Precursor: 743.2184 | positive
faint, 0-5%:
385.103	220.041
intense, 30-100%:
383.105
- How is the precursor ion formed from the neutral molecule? [2M+Na]+
- Chemical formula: C18H20N2O4S
- Assign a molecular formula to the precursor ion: C36H40N4NaO8S2+
- Annotated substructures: amide, aniline nitrogen, sulfonamide, benzene ring
- Best-matching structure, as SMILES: CC(NC(=O)c1ccc2c(c1)COC2)c1ccccc1NS(C)(=O)=O
- MS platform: Bruker timsTOF Pro 2
- Energy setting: 40 eV
- Collision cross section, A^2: 261.0
